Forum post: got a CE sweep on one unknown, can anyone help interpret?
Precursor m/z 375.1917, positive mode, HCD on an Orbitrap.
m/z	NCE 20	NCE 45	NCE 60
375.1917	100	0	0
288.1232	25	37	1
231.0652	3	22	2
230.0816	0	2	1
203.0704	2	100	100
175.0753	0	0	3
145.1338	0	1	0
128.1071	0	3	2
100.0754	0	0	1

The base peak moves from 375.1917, C20H27N2O5+, at the lowest energy to 203.0704, C12H11O3+, at the highest.
Which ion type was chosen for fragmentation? [M+H]+. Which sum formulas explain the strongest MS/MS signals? 288.1232 C16H18NO4+; 231.0652 C13H11O4+; 203.0704 C12H11O3+. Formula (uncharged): C20H26N2O5. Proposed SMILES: Cc1c(CC(=O)NCCCN2CCOCC2)c(=O)oc2c(C)c(O)ccc12.
